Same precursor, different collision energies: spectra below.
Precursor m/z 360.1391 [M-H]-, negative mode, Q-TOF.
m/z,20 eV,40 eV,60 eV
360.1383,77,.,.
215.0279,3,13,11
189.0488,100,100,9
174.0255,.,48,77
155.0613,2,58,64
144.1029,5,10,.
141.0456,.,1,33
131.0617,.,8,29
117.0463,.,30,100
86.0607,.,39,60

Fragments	215.0279 C11H7N2OS-; 189.0488 C10H9N2S-; 174.0255 C9H6N2S-; 144.1029 C7H14NO2-; 131.0617 C8H7N2-; 86.0607 C4H8NO-
Formula	C18H23N3O3S
Smiles	Cc1cc(-c2ncccc2NC(=O)N(C)CC2(O)CCOCC2)cs1
Name	3-[(4-hydroxyoxan-4-yl)methyl]-3-methyl-1-[2-(5-methylthiophen-3-yl)pyridin-3-yl]urea
